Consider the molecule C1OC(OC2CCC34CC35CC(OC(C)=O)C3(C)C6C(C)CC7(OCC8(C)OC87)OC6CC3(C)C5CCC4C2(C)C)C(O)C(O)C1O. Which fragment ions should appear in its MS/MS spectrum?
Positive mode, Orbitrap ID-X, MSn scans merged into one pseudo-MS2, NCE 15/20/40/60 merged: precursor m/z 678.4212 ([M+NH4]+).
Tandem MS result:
-----
57.0337: 17 C3H5O+
73.0284: 30 C3H5O2+
95.0857: 29 C7H11+
105.0701: 19 C8H9+
119.0858: 21 C9H11+
121.1016: 17 C9H13+
133.1018: 19 C10H13+
145.1014: 21 C11H13+
365.2841: 17 C26H37O+
433.3100: 38 C30H41O2+
451.3207: 100 C30H43O3+
469.3308: 45 C30H45O4+
-----
